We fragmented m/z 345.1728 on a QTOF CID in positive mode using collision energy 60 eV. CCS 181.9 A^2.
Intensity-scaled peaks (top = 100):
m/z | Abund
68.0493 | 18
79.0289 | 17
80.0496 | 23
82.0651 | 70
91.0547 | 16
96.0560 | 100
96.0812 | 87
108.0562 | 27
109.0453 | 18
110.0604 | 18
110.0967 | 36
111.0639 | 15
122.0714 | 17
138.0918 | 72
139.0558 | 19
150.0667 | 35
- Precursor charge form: [M+H]+
- Precursor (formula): C18H22FN4O2+
- What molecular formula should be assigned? C18H21FN4O2
- Deduced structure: O=C(Nc1ncccn1)C1CCN(CCOc2ccccc2F)CC1
